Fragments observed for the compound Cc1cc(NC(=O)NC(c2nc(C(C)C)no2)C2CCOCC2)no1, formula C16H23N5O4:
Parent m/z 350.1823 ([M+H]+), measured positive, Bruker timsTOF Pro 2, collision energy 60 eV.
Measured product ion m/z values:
125.0351:999[C5H5N2O2+] 97.0651:472[C6H9O+] 69.9924:410 67.0543:185[C5H7+] 83.0242:137[C3H3N2O+] 69.0449:134[C3H5N2+] 79.0545:125[C6H7+] 99.0556:115[C4H7N2O+]
